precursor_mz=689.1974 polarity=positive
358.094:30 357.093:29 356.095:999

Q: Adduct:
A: [2M+Na]+
Q: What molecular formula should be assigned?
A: C17H17ClFN3O
Q: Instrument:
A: Bruker timsTOF Pro 2
Q: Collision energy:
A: 40 eV
Q: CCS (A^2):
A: 262.7
